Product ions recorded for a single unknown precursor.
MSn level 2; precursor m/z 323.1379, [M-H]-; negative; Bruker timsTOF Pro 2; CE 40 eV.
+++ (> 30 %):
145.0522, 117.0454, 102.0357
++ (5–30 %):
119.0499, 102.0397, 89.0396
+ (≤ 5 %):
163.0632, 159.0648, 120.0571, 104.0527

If [M-H]- is correct, the neutral compound is 323.1379 + 1.0073 = 324.1452 Da.
Only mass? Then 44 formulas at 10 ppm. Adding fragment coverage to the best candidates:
C15H16N8O +1.4 ppm, 94%
C12H17FN8O2 -2.1 ppm, 96%
C13H21N6O2P -3.7 ppm, 95%
C14H20N4O5 +5.6 ppm, 95%
C12H20N8OS -9.0 ppm, 95%
Equal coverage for C15H16N8O and C12H17FN8O2 in the MS/MS; the formula we report is C15H16N8O (+1.4 ppm, RDBE 12).
Peak-by-peak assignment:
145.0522 C7H5N4-, loss of C8H10N4O
120.0571 C6H6N3-, loss of C9H9N5O
The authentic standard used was 2-(5-phenyl-2H-1,2,3,4-tetrazol-2-yl)-N-{5H,6H,7H,8H-[1,2,4]triazolo[1,5-a]pyridin-6-yl}acetamide, C15H16N8O, SMILES O=C(Cn1nnc(-c2ccccc2)n1)NC1CCc2ncnn2C1.
